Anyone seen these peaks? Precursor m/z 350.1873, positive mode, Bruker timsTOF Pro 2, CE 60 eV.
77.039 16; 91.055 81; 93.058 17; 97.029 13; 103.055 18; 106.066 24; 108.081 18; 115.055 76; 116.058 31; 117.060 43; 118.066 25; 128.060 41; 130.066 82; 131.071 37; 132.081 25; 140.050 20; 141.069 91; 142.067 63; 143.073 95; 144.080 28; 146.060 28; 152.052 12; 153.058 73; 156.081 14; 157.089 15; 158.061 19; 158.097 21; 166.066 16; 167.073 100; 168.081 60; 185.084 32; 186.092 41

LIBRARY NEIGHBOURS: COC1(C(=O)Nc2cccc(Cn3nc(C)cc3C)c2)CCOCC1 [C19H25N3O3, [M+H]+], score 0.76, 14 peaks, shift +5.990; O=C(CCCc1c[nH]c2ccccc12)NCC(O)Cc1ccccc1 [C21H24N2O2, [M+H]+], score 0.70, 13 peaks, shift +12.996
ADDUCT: [M+H]+
CANDIDATE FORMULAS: C21H23N3O2 (+2.9 ppm), C16H21F2N7 (-7.5 ppm), C14H28FN5S2 (+8.6 ppm); 38 CHNOPSFCl formulas within 10 ppm
FORMULA: C21H23N3O2
FRAGMENTS: 167.073 C12H9N+, 143.073 C10H9N+, 130.066 C9H8N+
RDBE: 12
SMILES: CCOCC1(C(=O)Nc2cccc(Cn3cnc4ccccc43)c2)CC1
